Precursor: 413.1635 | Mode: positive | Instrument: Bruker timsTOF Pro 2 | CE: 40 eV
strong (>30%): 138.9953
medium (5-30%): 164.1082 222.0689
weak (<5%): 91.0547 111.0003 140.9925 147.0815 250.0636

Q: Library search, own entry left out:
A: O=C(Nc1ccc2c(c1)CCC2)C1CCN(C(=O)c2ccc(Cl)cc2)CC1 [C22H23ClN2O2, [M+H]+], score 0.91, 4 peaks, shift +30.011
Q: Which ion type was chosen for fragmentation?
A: [M+H]+
Q: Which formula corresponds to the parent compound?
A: C23H25ClN2O3
Q: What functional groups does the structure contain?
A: amide, methoxy, benzene ring, piperidine, aryl chloride
Q: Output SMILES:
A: COc1cccc(C2(NC(=O)C3CCCN(C(=O)c4ccc(Cl)cc4)C3)CC2)c1
